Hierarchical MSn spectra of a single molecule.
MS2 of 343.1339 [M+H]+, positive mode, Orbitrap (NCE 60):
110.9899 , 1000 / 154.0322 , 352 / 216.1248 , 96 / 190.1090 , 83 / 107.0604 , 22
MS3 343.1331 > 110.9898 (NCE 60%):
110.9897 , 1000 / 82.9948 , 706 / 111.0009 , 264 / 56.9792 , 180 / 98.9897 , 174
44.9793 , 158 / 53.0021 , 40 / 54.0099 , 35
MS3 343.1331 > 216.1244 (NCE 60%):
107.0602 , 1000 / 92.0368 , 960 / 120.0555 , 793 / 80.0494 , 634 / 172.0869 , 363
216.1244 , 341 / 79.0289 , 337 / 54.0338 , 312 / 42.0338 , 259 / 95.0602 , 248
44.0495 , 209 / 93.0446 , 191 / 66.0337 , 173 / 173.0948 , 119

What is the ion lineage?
C16H19N6OS+ -(C11H16N6)-> C5H3OS+
C16H19N6OS+ -(C5H5NOS)-> C11H14N5+
Which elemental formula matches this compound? C16H18N6OS. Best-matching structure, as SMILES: Cc1cc(C)n(-c2ccc(NCCNC(=O)c3cccs3)nn2)n1.
